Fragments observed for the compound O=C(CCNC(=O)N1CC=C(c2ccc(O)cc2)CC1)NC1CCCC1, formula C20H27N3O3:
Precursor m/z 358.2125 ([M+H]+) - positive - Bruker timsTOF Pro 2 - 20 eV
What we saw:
strong (>30%): 176.1078 [C11H14NO+] 183.1134 [C9H15N2O2+] 273.1245 [C15H17N2O3+] 358.2135 [C20H28N3O3+]
medium (5-30%): 147.0809 [C10H11O+] 157.1341 [C8H17N2O+] 159.0808 [C11H11O+] 200.1398 [C9H18N3O2+] 212.1400 [C10H18N3O2+]
weak (<5%): 115.0509 [C4H7N2O2+] 202.0871 [C12H12NO2+]
Collision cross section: 201.2
